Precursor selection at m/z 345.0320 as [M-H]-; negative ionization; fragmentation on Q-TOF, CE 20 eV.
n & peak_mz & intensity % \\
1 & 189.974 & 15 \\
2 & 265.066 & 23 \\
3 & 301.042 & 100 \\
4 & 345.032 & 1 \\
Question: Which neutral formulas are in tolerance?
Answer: C10H9F2N6O4P (+0.5 ppm), C13H15ClN2O5S (+0.7 ppm), C12H15F4O3PS (-6.6 ppm); 136 CHNOPSFCl formulas within 10 ppm
Question: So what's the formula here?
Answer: C13H15ClN2O5S
Question: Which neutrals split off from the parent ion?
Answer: CO2 (carbon dioxide) to 301.042
Question: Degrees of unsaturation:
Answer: 7
Question: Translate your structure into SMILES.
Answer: CC1(CNS(=O)(=O)c2ccc(C(=O)O)c(Cl)c2)CCC(=O)N1
